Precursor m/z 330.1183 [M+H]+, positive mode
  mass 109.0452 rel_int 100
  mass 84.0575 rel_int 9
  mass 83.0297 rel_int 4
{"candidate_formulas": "C16H16FN5S (-0.1 ppm), C15H20FNO4S (+4.0 ppm), C10H18ClF6N3 (+5.1 ppm), C10H15N7O6 (+8.0 ppm); 53 CHNOPSFCl formulas within 10 ppm", "formula": "C15H20FNO4S", "precursor_ion": "C15H21FNO4S+", "fragments": "109.0452 C7H6F+, 84.0575 C5H8O+", "smiles": "CC(C(=O)NCC1CCCO1)S(=O)(=O)Cc1ccccc1F", "name": "2-[(2-fluorophenyl)methanesulfonyl]-N-[(oxolan-2-yl)methyl]propanamide", "instrument": "Bruker timsTOF Pro 2", "collision_energy": "40 eV", "ccs": "169.1"}
